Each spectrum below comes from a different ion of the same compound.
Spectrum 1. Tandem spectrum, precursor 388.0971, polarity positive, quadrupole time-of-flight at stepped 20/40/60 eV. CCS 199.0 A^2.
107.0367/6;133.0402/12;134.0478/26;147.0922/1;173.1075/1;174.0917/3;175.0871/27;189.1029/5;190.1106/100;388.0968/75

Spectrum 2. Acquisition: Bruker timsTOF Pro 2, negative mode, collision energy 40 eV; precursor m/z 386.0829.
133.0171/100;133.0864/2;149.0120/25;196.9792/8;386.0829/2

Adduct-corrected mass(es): 387.0898 from 388.0971 as [M+H]+, 387.0902 from 386.0829 as [M-H]-.
{"formula": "C18H17N3O5S", "fragments": "from the [M-H]- precursor, 133.0171 C7H3NO2-", "smiles": "o1c(=O)[nH]c2ccc(S(=O)(=O)Nc3ccc4oc(C(C)(C)C)nc4c3)cc12"}
